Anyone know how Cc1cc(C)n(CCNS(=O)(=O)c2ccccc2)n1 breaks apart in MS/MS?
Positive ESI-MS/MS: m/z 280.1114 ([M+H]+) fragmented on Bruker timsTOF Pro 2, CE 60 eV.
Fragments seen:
strong (>30%): 77.039
medium (5-30%): 97.077 109.077
weak (<5%): 82.066
CCS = 158.9
